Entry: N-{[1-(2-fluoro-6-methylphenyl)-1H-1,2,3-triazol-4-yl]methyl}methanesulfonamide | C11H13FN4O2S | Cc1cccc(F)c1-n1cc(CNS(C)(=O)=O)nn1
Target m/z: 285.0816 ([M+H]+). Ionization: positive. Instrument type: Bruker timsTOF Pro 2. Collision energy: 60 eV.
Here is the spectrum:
83.030 (19), 89.039 (44), 109.046 (25, C7H6F+), 113.039 (5), 114.047 (16), 115.055 (100), 116.052 (28), 120.038 (9), 133.046 (23), 135.048 (5), 140.050 (21), 141.058 (47), 146.041 (5), 147.049 (11), 160.057 (18), 161.064 (17)
